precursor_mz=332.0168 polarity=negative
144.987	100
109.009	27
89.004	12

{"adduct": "[M-H]-", "formula": "C13H13ClFNO4S", "name": "3-[2-(2-chloro-4-fluorophenoxy)acetamido]thiolane-3-carboxylic acid", "smiles": "O(CC(=O)NC1(C(=O)O)CCSC1)c1ccc(F)cc1Cl", "instrument": "Bruker timsTOF Pro 2", "collision_energy": "60 eV", "ccs": "172.4"}
